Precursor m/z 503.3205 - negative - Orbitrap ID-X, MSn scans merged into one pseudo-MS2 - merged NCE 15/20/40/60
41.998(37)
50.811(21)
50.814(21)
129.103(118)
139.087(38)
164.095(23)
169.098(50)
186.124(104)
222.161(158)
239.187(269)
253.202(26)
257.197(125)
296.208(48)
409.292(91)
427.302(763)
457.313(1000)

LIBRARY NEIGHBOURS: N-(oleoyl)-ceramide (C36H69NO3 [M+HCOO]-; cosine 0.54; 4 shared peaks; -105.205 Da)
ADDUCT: [M+HCOO]-
NEUTRAL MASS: 458.3217
CANDIDATE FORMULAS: C18H43FN6O6 (-1.1 ppm), C21H42N6O5 (+1.4 ppm), C26H44F2O4 (+3.3 ppm), C26H45ClF2N2 (-3.6 ppm), C24H46F4OS (+3.8 ppm); 21 CHNOPSFCl formulas within 5 ppm
FORMULA: C21H42N6O5
SMILES: CC(C)CC(N)C(=O)NC(CO)C(=O)NC(CCCCN)C(=O)NC(CC(C)C)C(N)=O
NAME: LSKL, Inhibitor of Thrombospondin (TSP-1)
